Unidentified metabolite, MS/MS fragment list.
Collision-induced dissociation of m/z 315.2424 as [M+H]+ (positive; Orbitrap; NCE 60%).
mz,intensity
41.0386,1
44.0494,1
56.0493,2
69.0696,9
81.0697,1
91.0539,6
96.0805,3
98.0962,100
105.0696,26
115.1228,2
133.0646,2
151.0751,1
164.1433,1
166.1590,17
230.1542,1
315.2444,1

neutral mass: 314.2358
precursor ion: C20H31N2O+
fragments: 166.1590 C11H20N+, 105.0696 C8H9+, 98.0962 C6H12N+
diagnostic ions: 91.0539 = benzyl/tropylium
formula: C20H30N2O
rdbe: 7
groups: amide, tertiary amine, benzene ring, piperidine
smiles: O=C(CCc1ccccc1)NCC1CCN(C2CCCC2)CC1
